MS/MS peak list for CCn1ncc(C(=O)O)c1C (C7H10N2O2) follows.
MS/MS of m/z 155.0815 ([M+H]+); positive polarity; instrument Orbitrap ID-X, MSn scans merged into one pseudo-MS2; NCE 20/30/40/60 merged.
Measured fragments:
42.0337	0.146
56.0493	0.104
69.0445	0.022
83.0601	0.548
95.0602	0.032
109.0396	0.118
109.0759	0.135
111.0916	0.425
127.0501	0.344
137.0709	0.064
155.0815	1.000
